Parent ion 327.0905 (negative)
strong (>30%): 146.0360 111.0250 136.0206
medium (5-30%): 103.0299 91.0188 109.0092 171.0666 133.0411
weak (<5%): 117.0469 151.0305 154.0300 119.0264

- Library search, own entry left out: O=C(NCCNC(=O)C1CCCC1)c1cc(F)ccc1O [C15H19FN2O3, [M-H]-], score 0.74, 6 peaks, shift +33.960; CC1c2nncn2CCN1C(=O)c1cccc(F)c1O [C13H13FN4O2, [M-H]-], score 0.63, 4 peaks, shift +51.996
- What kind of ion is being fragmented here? [M-H]-
- Neutral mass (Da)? 328.0972
- Assigned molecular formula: C16H13FN4O3
- Translate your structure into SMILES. O=C(NCCc1noc(-c2ccccn2)n1)c1cc(F)ccc1O
- Title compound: 5-fluoro-2-hydroxy-N-{2-[5-(pyridin-2-yl)-1,2,4-oxadiazol-3-yl]ethyl}benzamide
- Which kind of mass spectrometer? Bruker timsTOF Pro 2
- Collision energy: 60 eV
- Collision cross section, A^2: 171.8
